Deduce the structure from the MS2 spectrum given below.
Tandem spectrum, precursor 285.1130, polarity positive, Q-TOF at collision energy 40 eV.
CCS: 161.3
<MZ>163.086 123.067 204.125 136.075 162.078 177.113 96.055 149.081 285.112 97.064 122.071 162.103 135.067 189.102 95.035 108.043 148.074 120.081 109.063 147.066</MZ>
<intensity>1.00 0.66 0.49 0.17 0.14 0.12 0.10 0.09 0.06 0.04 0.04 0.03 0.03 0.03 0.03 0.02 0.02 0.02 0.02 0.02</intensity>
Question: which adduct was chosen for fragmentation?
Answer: [M+H]+
Question: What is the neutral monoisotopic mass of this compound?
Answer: 284.1055
Question: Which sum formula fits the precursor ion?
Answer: C10H17N6O2S+
Question: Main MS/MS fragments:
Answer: 204.125 C10H14N5+; 162.078 C7H8N5+; 149.081 C7H9N4+; 135.067 C6H7N4+
Question: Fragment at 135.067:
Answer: C6H7N4+
Question: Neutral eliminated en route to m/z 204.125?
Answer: H3NO2S
Question: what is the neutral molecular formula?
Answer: C10H16N6O2S
Question: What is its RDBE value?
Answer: 6
Question: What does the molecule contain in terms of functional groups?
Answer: sulfonamide, pyrimidine
Question: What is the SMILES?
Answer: CCc1cc(NCC(C)S(N)(=O)=O)n2ncnc2n1
